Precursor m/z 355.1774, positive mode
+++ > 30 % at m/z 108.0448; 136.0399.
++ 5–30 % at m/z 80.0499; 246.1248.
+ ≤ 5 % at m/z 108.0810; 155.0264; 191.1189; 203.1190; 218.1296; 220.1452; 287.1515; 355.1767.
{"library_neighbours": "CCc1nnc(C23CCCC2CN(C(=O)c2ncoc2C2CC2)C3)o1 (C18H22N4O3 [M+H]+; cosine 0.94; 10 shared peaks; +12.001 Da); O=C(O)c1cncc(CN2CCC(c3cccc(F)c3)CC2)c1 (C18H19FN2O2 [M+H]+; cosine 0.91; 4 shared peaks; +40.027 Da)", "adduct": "[M+H]+", "formula": "C19H22N4O3", "groups": "amide, pyrrolidine", "smiles": "C(=O)(c1ncoc1C1CC1)N1CC2CCCC2(c2nnc(C3CC3)o2)C1", "instrument": "Bruker timsTOF Pro 2", "collision_energy": "40 eV", "ccs": "186.7"}
